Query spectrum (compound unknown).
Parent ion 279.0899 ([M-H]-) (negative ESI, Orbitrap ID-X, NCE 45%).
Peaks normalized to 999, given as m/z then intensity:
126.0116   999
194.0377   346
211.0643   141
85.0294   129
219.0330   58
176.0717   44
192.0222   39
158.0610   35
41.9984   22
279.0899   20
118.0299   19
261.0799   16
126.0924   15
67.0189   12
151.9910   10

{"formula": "C14H17ClN2O2", "smiles": "CC(C)NC(=O)c1ccc(Cl)cc1NC(=O)C1CC1"}
